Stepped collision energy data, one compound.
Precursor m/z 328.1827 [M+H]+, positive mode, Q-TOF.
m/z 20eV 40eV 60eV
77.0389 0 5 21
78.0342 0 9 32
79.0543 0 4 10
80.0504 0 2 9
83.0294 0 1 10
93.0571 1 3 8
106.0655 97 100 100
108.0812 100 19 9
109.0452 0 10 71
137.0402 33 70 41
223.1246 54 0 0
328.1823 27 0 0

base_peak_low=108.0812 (C7H10N+); base_peak_high=106.0655 (C7H8N+)
Formula: C19H22FN3O
Smiles: C1CN(C(=O)c2ccc(F)c(C)c2)CCN1C(C)c1cccnc1
Name: 1-(4-fluoro-3-methylbenzoyl)-4-[1-(pyridin-3-yl)ethyl]piperazine
